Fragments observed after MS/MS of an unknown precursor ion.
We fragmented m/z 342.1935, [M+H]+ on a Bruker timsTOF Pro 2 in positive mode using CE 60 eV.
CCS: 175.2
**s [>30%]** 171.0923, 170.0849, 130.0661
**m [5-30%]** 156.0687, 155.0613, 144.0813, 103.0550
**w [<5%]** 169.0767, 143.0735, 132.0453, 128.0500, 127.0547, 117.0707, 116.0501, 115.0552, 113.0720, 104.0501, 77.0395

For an [M+H]+ ion, the uncharged species has mass 342.1935 - 1.0073 = 341.1862 Da.
Taking C18H23N5O2 from the 30 candidates at 10 ppm (+3.1 ppm error, RDBE 10).
Explaining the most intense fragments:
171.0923 C11H11N2+, loss of C7H13N3O2
170.0849 C11H10N2+, loss of C7H14N3O2
169.0767 C11H9N2+, loss of C7H15N3O2
156.0687 C10H8N2+, loss of C8H16N3O2
155.0613 C10H7N2+, loss of C8H17N3O2
Pieces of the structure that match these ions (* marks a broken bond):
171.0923 *C(c1ccccc1)c1nccn1C
170.0849 *C(c1ccccc1)c1nccn1C
169.0767 *C(c1ccccc1)c1nccn1C
156.0687 *C(c1ccccc1)c1nccn1*
Note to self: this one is O=C(C)N1CCN(C(=O)NC(c2ccccc2)c2nccn2C)CC1, C18H23N5O2.
No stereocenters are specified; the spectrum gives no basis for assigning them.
